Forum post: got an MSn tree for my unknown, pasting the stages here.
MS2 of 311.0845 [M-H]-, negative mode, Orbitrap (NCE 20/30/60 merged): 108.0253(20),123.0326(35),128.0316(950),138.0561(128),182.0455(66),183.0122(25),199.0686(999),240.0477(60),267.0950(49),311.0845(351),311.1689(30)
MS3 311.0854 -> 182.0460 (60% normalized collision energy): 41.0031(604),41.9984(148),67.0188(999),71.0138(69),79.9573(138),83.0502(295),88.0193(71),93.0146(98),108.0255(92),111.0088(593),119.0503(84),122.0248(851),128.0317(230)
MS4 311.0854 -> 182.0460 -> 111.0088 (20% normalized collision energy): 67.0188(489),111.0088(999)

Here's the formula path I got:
C14H13F2N2O4- -(C6H5F2N)-> C8H8NO4- -(C3H5NO)-> C5H3O3-
{"formula": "C14H14F2N2O4", "smiles": "CN(CC(=O)Nc1cc(F)cc(F)c1)C(=O)C1CC1C(=O)O"}
